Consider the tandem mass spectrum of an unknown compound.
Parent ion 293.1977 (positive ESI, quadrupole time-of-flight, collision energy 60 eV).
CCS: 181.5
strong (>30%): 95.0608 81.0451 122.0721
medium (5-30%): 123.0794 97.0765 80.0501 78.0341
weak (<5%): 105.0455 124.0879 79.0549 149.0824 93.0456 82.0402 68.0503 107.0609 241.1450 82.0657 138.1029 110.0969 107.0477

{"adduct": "[M+H]+", "formula": "C15H24N4O2", "smiles": "CNc1nc(C)cc(C(=O)NC2CC(C)(C)OC2(C)C)n1"}
